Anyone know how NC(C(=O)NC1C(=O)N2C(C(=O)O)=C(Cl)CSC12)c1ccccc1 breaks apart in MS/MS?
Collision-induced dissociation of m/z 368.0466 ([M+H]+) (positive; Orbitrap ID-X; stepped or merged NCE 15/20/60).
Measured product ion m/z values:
44.979 5 CHS+
79.054 23 C6H7+
86.005 6 C3H4NS+
87.994 5 C3H3ClN+
90.046 6 C7H6+
91.054 18 C7H7+
97.010 6
106.065 95 C7H8N+
114.000 11 C4H4NOS+
117.057 10 C8H7N+
118.041 46
118.065 31 C8H8N+
123.026 6
146.060 9 C9H8NO+
150.037 4
174.055 100 C10H8NO2+
177.972 13 C5H5ClNO2S+
178.032 6
191.040 22
192.048 23 C10H10NOS+
